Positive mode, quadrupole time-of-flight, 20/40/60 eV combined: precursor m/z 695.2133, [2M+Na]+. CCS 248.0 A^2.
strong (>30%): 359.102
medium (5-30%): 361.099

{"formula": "C14H19F3N2O2S"}
